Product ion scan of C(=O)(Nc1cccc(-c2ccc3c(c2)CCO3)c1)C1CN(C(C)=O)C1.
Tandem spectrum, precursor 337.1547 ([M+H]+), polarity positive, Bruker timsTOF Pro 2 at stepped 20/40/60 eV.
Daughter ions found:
up to 5%	197.089 222.093 235.100 236.108 250.123 260.108 263.094 264.102
5 to 30%	152.063 165.071 167.084 195.083 196.083 212.108 248.108 295.145 337.156
over 30%	224.108 266.118 278.118
